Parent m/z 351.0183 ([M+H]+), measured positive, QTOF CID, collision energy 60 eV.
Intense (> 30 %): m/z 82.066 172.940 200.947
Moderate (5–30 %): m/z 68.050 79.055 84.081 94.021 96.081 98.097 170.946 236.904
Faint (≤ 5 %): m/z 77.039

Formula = C12H16BrFN2O2S
Name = 5-bromo-2-fluoro-N-[(piperidin-3-yl)methyl]benzene-1-sulfonamide
Smiles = O=S(=O)(NCC1CCCNC1)c1cc(Br)ccc1F
